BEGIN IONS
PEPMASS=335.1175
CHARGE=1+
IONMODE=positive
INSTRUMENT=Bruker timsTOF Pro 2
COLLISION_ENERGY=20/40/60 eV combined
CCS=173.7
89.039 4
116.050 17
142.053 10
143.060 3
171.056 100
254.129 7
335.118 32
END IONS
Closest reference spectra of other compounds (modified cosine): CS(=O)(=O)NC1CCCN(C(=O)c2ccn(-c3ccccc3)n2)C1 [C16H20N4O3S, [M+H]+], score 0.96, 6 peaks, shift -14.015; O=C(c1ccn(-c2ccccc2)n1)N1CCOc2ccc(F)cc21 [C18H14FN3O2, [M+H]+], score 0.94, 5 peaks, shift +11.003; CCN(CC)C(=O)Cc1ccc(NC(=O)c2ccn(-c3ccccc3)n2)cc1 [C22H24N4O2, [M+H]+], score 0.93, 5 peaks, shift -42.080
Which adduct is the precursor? [M+H]+
Which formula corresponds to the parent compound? C15H18N4O3S
What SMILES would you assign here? c1ccccc1-n1ccc(C(=O)N2CCCC(S(N)(=O)=O)C2)n1
